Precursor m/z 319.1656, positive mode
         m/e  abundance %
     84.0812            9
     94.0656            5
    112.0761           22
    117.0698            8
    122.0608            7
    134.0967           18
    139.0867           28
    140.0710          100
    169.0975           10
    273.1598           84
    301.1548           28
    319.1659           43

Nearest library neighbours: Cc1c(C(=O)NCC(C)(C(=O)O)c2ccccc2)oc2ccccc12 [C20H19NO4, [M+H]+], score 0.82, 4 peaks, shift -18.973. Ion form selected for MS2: [M+H]+. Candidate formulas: C17H22N2O4 (+1.2 ppm), C20H21F3 (-3.8 ppm), C7H21ClF2N10 (-7.5 ppm); 33 CHNOPSFCl formulas within 10 ppm. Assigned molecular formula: C17H22N2O4. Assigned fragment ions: 273.1598 C16H21N2O2+, 140.0710 C7H10NO2+, 139.0867 C7H11N2O+. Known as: 2-methyl-3-[(1-methyl-2-oxopiperidin-4-yl)formamido]-2-phenylpropanoic acid. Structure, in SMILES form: CN1CCC(C(=O)NCC(C)(C(=O)O)c2ccccc2)CC1=O. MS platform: Bruker timsTOF Pro 2. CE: stepped 20/40/60 eV. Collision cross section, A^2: 170.8.
